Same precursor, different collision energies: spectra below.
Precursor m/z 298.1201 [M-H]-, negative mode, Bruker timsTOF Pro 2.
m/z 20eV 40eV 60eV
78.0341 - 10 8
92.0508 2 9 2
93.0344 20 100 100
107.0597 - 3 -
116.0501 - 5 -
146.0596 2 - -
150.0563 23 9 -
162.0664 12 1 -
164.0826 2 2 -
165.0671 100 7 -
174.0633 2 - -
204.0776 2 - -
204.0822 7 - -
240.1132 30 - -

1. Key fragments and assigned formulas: 162.0664 C8H8N3O-; 150.0563 C8H8NO2-; 93.0344 C6H5O-
2. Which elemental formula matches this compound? C16H17N3O3
3. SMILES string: O=C(CNC(=O)COc1ccccc1)NCc1cccnc1
